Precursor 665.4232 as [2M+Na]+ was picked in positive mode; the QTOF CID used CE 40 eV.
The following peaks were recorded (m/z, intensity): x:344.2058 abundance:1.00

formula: C16H27N5O2
fragments: 344.2058 C16H27N5NaO2+
